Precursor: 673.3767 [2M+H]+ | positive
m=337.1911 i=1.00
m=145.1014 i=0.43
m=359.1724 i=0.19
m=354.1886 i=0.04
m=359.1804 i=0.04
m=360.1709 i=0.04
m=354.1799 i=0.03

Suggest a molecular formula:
C21H24N2O2
Precursor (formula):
C42H49N4O4+
Functional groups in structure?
amide; benzene ring
SMILES:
CC(=O)NCc1ccc(C(=O)NC(c2ccc(C)cc2)C2CC2)cc1
Instrument:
Bruker timsTOF Pro 2
CE:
20 eV
CCS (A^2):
262.2
